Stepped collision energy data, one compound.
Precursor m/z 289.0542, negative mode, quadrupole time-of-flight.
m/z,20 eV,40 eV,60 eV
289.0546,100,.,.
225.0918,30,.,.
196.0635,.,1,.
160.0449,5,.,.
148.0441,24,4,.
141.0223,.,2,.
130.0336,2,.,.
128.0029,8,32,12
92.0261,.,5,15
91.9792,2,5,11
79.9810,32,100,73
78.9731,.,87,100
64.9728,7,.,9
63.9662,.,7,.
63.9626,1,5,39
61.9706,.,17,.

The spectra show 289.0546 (C10H14ClN4O2S-) as the strongest signal at low energy, with 78.9731 (HNO2S-) taking its place at high energy.
Question: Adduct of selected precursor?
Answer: [M-H]-
Question: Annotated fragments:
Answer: 148.0441 C5H10NO2S-; 128.0029 C4H3ClN3-; 92.0261 C4H2N3-; 91.9792 CH2NO2S-; 79.9810 H2NO2S-; 78.9731 HNO2S-; 63.9626 O2S-; 61.9706 NOS-
Question: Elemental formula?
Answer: C10H15ClN4O2S
Question: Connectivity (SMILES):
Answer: CC1CN(c2ncncc2Cl)CC1CS(N)(=O)=O
Question: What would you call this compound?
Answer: rac-[(3R,4R)-1-(5-chloropyrimidin-4-yl)-4-methylpyrrolidin-3-yl]methanesulfonamide
